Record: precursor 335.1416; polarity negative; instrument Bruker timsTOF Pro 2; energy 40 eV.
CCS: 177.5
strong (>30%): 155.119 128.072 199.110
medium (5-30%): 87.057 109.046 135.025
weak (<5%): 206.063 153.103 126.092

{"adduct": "[M-H]-", "neutral_mass": "336.1485", "precursor_ion": "C17H20FN2O4-", "fragments": "155.119 C8H15N2O-, 135.025 C8H4FO-, 128.072 C6H10NO2-, 109.046 C7H6F-, 87.057 C3H7N2O-", "formula": "C17H21FN2O4", "rdbe": "8", "groups": "carboxylic acid, amide, benzene ring, piperidine, aryl fluoride", "smiles": "CN(CC(=O)N1CCCC(C(=O)O)C1)C(=O)Cc1cccc(F)c1"}
